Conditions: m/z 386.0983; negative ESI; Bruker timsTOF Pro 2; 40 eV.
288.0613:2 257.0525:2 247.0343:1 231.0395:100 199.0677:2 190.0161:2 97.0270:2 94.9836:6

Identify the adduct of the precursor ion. [M-H]-
Candidate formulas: C19H18FN3O3S (+0.7 ppm), C16H17ClF3N5O (-4.6 ppm), C14H21N5O4S2 (+5.4 ppm), C11H14F5N7O3 (-5.8 ppm), C17H26NO3PS2 (-9.3 ppm); 142 CHNOPSFCl formulas within 10 ppm
Composition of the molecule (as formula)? C19H18FN3O3S
Fragment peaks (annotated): 231.0395 C12H8FN2S-
Which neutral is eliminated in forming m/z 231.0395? C7H9NO3
Assigned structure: Cc1nn(-c2ccc(F)cc2)c2sc(C(=O)N(C)C3CC(C(=O)O)C3)cc12
